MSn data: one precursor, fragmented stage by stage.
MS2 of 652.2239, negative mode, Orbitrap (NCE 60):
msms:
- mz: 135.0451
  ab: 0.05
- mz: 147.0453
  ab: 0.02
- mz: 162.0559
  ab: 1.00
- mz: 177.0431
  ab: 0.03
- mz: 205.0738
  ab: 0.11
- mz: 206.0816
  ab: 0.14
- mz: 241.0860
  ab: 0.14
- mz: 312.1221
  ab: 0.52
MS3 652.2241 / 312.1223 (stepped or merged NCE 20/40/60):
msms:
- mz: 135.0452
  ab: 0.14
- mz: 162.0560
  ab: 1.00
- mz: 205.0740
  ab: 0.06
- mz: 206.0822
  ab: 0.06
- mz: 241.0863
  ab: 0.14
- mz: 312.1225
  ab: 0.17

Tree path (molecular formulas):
C30H38NO15-, minus C12H20O11 gives C18H18NO4-
adduct	[M+HCOO]-
formula	C29H37NO13
smiles	CC(=O)N1CCc2ccc(O)c(OC3OC(COC4OCC(O)(CO)C4O)C(O)C(O)C3O)c2C1Cc1ccc(O)cc1
